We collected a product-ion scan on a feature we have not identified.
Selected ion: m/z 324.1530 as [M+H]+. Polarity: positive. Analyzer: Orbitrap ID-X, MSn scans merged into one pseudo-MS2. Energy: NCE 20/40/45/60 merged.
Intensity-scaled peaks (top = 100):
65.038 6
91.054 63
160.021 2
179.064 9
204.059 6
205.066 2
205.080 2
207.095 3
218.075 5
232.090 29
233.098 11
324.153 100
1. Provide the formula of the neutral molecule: C19H21N3S
2. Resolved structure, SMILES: CCN(Cc1ccccc1)c1ncnc2sc3c(c12)CCCC3
